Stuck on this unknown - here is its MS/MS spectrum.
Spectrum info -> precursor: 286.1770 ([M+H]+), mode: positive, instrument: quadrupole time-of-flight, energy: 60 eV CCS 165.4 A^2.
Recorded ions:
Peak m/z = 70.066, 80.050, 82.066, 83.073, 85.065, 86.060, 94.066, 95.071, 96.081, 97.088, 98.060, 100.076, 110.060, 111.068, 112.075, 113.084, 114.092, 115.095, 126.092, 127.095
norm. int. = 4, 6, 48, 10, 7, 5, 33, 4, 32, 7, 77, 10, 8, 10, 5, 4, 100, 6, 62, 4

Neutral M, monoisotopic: 285.1689. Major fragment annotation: 126.092 C7H12NO+, 114.092 C6H12NO+, 111.068 C6H9NO+, 100.076 C5H10NO+, 98.060 C5H8NO+, 96.081 C6H10N+, 94.066 C6H8N+, 82.066 C5H8N+. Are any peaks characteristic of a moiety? 100.076 = methylene-morpholinium. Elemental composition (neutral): C13H23N3O4. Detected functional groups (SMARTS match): amide; methoxy; tertiary amine; morpholine; pyrrolidine. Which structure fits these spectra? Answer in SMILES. COCC1(C(N)=O)CCCN1CC(=O)N1CCOCC1.
